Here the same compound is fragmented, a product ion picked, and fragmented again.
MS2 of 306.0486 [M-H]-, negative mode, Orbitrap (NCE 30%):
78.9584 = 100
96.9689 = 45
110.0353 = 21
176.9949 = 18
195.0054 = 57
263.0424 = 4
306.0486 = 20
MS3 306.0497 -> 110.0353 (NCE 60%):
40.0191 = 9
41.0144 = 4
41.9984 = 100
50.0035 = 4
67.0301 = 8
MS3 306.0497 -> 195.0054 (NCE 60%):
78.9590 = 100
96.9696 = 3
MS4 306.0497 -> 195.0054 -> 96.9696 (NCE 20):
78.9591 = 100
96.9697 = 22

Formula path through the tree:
C9H13N3O7P- -(C5H9O6P)-> C4H4N3O-
Formula	C9H14N3O7P
Smiles	Nc1ccn(C2CC(O)C(COP(=O)(O)O)O2)c(=O)n1
Name	[(2R,3S,5R)-3-hydroxy-5-(2-hydroxy-4-iminopyrimidin-1-yl)oxolan-2-yl]methyl dihydrogen phosphate
